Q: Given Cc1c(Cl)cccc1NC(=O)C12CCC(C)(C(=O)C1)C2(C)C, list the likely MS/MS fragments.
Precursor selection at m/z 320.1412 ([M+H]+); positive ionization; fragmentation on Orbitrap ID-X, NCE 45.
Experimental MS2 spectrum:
{"mz_array": [67.054, 81.069, 95.085, 123.116, 168.021, 181.065, 320.141],
 "intensity_array": [0.052, 0.234, 0.043, 1.000, 0.045, 0.064, 0.159],
 "label": ["C5H7+", "C6H9+", "C7H11+", "C9H15+", "C8H7ClNO+", "", "C18H23ClNO2+"]}
